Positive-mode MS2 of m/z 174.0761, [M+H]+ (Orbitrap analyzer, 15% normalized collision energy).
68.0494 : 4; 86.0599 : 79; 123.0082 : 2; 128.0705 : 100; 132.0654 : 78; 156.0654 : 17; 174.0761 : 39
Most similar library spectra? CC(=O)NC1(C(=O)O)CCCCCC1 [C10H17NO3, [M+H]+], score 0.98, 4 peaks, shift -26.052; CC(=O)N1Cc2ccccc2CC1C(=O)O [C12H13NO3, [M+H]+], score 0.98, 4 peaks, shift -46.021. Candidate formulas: C7H11NO4 (+0.1 ppm). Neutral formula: C7H11NO4. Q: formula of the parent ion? C7H12NO4+. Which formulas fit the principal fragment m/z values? 132.0654 C5H10NO3+, 128.0705 C6H10NO2+, 86.0599 C4H8NO+. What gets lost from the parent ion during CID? C2H2O (ketene) to 132.0654, CH2O2 (formic acid (or H2O + CO)) to 128.0705. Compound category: Carboxylic acids and derivatives / Amino acids, peptides, and analogues. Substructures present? carboxylic acid; amide; alcohol; pyrrolidine. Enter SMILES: CC(=O)N1CC(O)CC1C(=O)O.
